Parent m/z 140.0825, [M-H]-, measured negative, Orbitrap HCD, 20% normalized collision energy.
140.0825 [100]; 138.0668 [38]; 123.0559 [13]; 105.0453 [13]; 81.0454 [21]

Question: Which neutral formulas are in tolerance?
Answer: C6H11N3O (-3.1 ppm)
Question: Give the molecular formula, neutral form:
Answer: C6H11N3O
Question: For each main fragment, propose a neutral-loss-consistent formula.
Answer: 123.0559 C6H7N2O-, 105.0453 C6H5N2-, 81.0454 C4H5N2-
Question: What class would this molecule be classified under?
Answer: Amines
Question: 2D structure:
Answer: OCC(N)Cc1cnc[nH]1
Question: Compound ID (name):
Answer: L-histidinol
Question: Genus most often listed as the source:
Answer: Phaseolus
